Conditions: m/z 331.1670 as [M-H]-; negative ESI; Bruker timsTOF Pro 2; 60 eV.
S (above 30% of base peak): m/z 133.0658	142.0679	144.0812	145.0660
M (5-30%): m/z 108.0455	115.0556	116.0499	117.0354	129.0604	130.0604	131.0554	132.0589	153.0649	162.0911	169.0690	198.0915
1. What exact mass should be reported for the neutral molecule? 332.1736
2. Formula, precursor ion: C18H23N2O4-
3. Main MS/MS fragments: 145.0660 C10H9O-; 144.0812 C10H10N-; 133.0658 C9H9O-
4. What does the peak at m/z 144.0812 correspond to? C10H10N-
5. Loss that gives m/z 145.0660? C8H14N2O3
6. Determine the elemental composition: C18H24N2O4
7. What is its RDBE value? 8
8. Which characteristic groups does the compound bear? carboxylic acid, amide, methoxy, secondary amine, benzene ring, piperidine
9. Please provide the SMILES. COc1ccccc1C1(CNC(=O)C2CCC(C(=O)O)NC2)CC1
